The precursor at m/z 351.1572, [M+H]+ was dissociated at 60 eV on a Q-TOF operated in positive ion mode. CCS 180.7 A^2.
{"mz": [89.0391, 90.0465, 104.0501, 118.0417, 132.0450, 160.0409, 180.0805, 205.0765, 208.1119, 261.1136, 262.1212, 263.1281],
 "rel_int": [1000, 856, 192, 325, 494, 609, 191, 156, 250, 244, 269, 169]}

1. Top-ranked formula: C18H18N6O2
2. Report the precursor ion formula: C18H19N6O2+
3. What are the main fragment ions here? 160.0409 C9H6NO2+; 90.0465 C7H6+; 89.0391 C7H5+
4. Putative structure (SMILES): Cc1nc(-c2cccc(NC(=O)c3ccc(CNC(N)=O)cc3)c2)n[nH]1
